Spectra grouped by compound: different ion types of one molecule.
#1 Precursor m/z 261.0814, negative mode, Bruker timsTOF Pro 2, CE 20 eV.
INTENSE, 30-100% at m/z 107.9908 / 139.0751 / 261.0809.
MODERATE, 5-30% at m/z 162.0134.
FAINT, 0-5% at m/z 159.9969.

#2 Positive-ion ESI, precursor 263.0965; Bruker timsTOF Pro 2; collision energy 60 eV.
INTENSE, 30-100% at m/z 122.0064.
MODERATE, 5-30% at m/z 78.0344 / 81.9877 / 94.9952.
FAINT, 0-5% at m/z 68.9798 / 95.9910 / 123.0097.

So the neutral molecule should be 262.0887 from 261.0814 as [M-H]-; 262.0892 from 263.0965 as [M+H]+.
Which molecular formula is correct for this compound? C12H14N4OS
Which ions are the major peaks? from the [M-H]- precursor, 162.0134 C7H4N3S-; 139.0751 C6H9N3O-; 107.9908 C5H2NS-
SMILES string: n1nc(C(C)(C)C)oc1NCc1cc(C#N)cs1
